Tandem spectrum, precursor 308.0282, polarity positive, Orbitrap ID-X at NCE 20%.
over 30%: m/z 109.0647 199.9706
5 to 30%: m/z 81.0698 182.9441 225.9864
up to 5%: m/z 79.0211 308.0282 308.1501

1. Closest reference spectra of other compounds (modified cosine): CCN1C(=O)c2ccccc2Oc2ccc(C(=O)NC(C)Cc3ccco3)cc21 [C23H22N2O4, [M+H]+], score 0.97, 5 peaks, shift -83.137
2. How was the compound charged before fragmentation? [M+H]+
3. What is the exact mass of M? 307.0208
4. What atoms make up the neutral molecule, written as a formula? C14H14BrNO2
5. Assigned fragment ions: 225.9864 C9H9BrNO+, 199.9706 C7H7BrNO+, 182.9441 C7H4BrO+, 109.0647 C7H9O+, 81.0698 C6H9+
6. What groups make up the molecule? amide; benzene ring; furan; aryl bromide
7. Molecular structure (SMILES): CC(Cc1ccoc1)NC(=O)c1cccc(Br)c1
